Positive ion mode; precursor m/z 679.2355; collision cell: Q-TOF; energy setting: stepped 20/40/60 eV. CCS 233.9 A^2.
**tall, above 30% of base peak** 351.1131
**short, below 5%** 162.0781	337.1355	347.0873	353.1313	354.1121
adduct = [2M+Na]+
formula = C15H18F2N2O4
smiles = NC(=O)CC1(O)CCCN(Cc2ccc3c(c2)OC(F)(F)O3)C1
